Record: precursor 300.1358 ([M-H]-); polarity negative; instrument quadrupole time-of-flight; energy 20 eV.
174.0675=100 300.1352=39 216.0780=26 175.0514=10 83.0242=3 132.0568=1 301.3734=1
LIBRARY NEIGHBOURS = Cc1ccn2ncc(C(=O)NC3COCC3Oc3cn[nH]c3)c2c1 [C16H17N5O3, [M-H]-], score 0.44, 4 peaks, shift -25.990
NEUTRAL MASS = 301.1426
CANDIDATE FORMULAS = C9H25ClN5O2P (-1.2 ppm), C16H19N3O3 (+1.4 ppm), C14H21F2N3S (+2.2 ppm), C9H24N3O6P (+9.3 ppm); 31 CHNOPSFCl formulas within 10 ppm
FORMULA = C16H19N3O3
RDBE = 9
SMILES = c1ccc(NC(=O)Cc2noc(CC3(O)CCCC3)n2)cc1
